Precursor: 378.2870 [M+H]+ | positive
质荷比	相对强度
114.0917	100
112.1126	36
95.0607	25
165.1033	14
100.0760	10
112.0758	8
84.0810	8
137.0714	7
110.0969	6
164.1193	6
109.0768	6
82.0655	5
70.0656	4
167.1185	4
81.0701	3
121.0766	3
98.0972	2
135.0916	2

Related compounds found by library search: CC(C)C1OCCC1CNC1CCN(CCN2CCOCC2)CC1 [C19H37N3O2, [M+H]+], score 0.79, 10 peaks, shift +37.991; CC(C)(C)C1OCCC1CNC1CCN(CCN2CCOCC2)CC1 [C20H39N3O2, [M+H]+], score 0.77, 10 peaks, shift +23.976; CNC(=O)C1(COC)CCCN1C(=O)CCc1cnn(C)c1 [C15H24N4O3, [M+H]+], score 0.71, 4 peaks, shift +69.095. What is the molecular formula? C20H35N5O2. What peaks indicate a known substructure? 100.0760 = methylene-morpholinium, 84.0810 = tetrahydropyridinium (piperidine type). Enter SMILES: n1(C)cc(C2OCCCC2NC2CCN(CCN3CCOCC3)CC2)cn1. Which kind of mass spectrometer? Bruker timsTOF Pro 2. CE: 60 eV. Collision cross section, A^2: 192.8.
